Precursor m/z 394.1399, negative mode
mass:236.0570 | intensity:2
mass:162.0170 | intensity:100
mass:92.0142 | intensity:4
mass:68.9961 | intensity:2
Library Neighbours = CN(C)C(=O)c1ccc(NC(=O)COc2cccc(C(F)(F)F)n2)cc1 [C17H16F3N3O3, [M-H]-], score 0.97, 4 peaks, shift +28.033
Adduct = [M-H]-
Formula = C19H20F3N3O3
Precursor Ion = C19H19F3N3O3-
Smiles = CCN(CC)C(=O)c1ccc(NC(=O)COc2cccc(C(F)(F)F)n2)cc1
Instrument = Bruker timsTOF Pro 2
Collision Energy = 60 eV
Ccs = 200.4
